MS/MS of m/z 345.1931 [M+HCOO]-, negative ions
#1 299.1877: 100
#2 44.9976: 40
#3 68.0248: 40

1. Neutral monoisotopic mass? 300.1950
2. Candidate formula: C17H24N4O
3. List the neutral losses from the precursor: CH2O2 (formic acid from the adduct) to 299.1877
4. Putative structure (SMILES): CCCc1ccc(C(=O)NC(Cn2ccnn2)C(C)C)cc1
5. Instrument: Orbitrap ID-X
6. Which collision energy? NCE 20
